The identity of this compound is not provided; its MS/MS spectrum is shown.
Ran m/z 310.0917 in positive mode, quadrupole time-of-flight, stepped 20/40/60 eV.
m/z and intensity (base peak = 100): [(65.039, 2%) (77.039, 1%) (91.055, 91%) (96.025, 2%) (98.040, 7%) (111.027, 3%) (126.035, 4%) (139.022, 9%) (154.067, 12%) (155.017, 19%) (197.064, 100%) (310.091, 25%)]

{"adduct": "[M+H]+", "neutral_mass": "309.0835", "fragments": "155.017 C7H7O2S+, 154.067 C8H9FNO+, 91.055 C7H7+", "formula": "C15H16FNO3S", "name": "5-fluoro-1-[3-(3-methylbenzenesulfonyl)propyl]-1,2-dihydropyridin-2-one", "smiles": "Cc1cccc(S(=O)(=O)CCCn2cc(F)ccc2=O)c1"}
